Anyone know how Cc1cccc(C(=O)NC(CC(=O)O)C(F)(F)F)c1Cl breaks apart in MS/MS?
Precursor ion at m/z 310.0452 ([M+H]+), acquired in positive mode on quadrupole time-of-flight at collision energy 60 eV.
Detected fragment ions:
89.039 <522>
99.001 <40>
125.015 <1000> = C7H6Cl+
153.011 <335> = C8H6ClO+
